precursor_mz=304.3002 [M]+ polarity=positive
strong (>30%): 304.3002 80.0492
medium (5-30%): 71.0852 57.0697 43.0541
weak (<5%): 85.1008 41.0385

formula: C21H38N+
precursor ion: C21H38N+
fragments: 80.0492 C5H6N+; 71.0852 C5H11+; 57.0697 C4H9+; 43.0541 C3H7+; 41.0385 C3H5+
class: Organoheterocyclic compounds > Pyridines and derivatives > Pyridinium derivatives
name: Cetylpyridinium
smiles: CCCCCCCCCCCCCCCC[n+]1ccccc1
instrument: Orbitrap ID-X
collision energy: NCE 20/45/60 merged
